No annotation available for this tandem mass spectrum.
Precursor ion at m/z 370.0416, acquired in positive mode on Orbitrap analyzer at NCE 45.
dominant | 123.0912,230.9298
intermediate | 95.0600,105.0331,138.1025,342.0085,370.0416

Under [M+H]+, neutral M equals 370.0416 - 1.0073 = 369.0343 Da.
Allowing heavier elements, C14H16IN3O fits at +1.4 ppm (RDBE 8).
Reading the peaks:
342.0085 C12H13IN3O+, loss of ethylene (C2H4)
230.9298 C7H4IO+, loss of C7H13N3
123.0912 C7H11N2+, loss of C7H6INO
105.0331 C7H5O+, loss of C7H12IN3; benzoyl
95.0600 C5H7N2+, loss of C9H10INO
Pieces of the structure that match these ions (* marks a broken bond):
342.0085 *n1nc(C)c(NC(=O)c2cccc(I)c2)c1C
230.9298 *C(=O)c1cccc(I)c1
123.0912 *c1c(C)nn(CC)c1C
105.0331 *C(=O)c1cccc(*)c1
Identified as CCn1nc(C)c(NC(=O)c2cccc(I)c2)c1C (molecular formula C14H16IN3O).
